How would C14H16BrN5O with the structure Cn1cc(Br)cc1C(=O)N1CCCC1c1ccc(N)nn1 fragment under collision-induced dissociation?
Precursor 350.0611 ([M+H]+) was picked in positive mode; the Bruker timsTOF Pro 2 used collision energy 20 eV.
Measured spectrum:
strong (>30%): 148.0874 [C8H10N3+] 191.0931 [C9H11N4O+] 350.0604 [C14H17BrN5O+]
medium (5-30%): 185.9552 [C6H5BrNO+]
Ion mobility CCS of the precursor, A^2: 173.9
